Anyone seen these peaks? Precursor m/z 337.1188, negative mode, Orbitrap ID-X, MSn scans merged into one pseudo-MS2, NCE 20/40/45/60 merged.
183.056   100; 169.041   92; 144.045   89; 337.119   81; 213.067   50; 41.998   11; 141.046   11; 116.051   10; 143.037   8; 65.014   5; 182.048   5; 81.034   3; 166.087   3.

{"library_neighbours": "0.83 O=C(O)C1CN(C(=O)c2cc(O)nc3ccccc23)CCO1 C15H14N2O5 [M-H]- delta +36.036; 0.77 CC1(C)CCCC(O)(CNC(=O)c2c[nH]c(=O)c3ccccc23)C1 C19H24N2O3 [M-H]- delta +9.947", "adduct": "[M-H]-", "formula": "C19H18N2O4", "fragments": "183.056 C11H7N2O-, 169.041 C10H5N2O-, 144.045 C9H6NO-", "diagnostic_ions": "41.998 = cyanate", "smiles": "Cc1ccc(C2COCCN2C(=O)c2c[nH]c(=O)c3ccccc23)o1"}
